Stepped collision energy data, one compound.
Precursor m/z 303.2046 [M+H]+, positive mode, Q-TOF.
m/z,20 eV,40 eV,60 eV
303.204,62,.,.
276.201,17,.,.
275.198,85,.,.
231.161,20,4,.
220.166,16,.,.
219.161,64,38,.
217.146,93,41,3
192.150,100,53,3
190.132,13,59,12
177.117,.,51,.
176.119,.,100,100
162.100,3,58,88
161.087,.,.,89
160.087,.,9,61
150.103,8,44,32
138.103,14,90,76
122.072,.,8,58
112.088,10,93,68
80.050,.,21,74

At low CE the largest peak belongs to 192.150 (C11H18N3+); by high CE, 176.119 (C10H14N3+) is largest.
{"fragments": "219.161 C12H19N4+; 217.146 C12H17N4+; 192.150 C11H18N3+; 176.119 C10H14N3+; 160.087 C9H10N3+; 150.103 C8H12N3+; 138.103 C7H12N3+; 122.072 C6H8N3+", "formula": "C14H22N8", "smiles": "CC(C)c1n[nH]c(C2CN(c3nnnn3C)CC2C2CC2)n1"}
